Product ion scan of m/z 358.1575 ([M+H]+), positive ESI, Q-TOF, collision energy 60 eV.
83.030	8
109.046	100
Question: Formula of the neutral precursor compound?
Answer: C19H20FN3O3
Question: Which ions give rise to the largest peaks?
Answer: 109.046 C7H6F+
Question: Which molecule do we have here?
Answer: N-[(4-fluorophenyl)methyl]-N-{[3-(furan-3-yl)-1,2,4-oxadiazol-5-yl]methyl}oxan-4-amine
Question: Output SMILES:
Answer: Fc1ccc(CN(Cc2nc(-c3ccoc3)no2)C2CCOCC2)cc1
